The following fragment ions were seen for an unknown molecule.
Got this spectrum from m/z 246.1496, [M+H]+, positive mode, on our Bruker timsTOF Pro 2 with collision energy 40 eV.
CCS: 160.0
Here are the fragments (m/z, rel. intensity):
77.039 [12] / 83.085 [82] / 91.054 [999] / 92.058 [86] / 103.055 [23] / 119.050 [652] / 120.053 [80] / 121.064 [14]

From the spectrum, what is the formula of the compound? C15H19NO2. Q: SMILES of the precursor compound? O=C(NC1CCCCC1)C1Cc2ccccc2O1. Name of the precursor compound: N-cyclohexyl-2,3-dihydro-1-benzofuran-2-carboxamide.
